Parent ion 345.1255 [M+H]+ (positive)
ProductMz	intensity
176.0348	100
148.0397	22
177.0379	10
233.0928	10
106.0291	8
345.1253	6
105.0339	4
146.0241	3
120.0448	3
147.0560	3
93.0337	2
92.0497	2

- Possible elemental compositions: C18H17FN2O4 (+2.9 ppm), C11H25N2O6PS (+3.3 ppm), C21H16N2O3 (+6.2 ppm), C16H16F4N2O2 (+10.0 ppm); 83 CHNOPSFCl formulas within 10 ppm
- Write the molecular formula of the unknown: C18H17FN2O4
- Assigned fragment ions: 148.0397 C8H6NO2+, 146.0241 C8H4NO2+, 120.0448 C7H6NO+, 106.0291 C6H4NO+, 105.0339 C7H5O+
- Which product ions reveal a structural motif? 105.0339 = benzoyl
- Annotated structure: C(Oc1cccc(F)c1)C(C)NC(=O)c1cccc2c1OCC(=O)N2
- MS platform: Bruker timsTOF Pro 2
- Energy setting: 20/40/60 eV combined
- CCS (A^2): 182.4
